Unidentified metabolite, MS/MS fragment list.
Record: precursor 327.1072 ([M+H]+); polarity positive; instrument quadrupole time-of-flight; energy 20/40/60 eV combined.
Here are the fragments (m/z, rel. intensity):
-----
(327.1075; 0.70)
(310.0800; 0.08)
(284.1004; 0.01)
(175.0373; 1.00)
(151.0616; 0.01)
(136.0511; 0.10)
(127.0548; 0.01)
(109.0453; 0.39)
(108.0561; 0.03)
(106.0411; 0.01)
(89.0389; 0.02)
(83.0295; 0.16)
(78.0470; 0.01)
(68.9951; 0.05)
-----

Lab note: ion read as [M+H]+, so M = 327.1072 - 1.0073 = 326.0999 Da.
68 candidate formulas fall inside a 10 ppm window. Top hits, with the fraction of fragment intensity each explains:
C11H14F4N4O3 -0.9 ppm, 99%
C12H18F3N2O3P -2.4 ppm, 99%
C14H13F3N4O2 +2.6 ppm, 100%
C13H18ClF3N2O2 -3.0 ppm, 98%
C9H14ClF3N8 +5.3 ppm, 99%
C14H13F3N4O2 or C11H14F4N4O3? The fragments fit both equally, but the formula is C14H13F3N4O2 (+2.6 ppm, RDBE 9).
Fragment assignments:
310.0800 C14H11F3N3O2+, loss of ammonia (H3N)
175.0373 C8H6F3O+, loss of C6H8N4O
136.0511 C6H6N3O+, loss of C8H8F3NO
108.0561 C5H6N3+, loss of C9H8F3NO2
68.9951 CF3+, loss of C13H14N4O2
Identified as CN(Cc1cccc(OC(F)(F)F)c1)c1ccc(C(N)=O)nn1 (molecular formula C14H13F3N4O2).
Remember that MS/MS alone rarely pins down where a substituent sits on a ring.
